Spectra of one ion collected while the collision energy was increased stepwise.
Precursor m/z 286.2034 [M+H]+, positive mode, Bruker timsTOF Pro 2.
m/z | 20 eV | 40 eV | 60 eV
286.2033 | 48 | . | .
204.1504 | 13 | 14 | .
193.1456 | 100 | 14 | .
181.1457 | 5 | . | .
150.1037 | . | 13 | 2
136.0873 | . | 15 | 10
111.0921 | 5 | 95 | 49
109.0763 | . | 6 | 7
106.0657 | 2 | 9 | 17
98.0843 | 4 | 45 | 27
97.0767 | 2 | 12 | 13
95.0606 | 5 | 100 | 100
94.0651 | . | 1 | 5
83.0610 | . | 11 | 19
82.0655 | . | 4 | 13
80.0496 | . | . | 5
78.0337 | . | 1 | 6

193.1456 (C10H17N4+) rules the low-energy spectrum, and 95.0606 (C5H7N2+) rules the high-energy one.
- Top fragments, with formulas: 204.1504 C12H18N3+; 193.1456 C10H17N4+; 150.1037 C8H12N3+; 136.0873 C7H10N3+; 111.0921 C6H11N2+; 106.0657 C7H8N+; 98.0843 C5H10N2+; 97.0767 C5H9N2+
- Formula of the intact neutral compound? C16H23N5
- Give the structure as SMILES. Cn1ccnc1CN1CCN(CCc2ccccn2)CC1
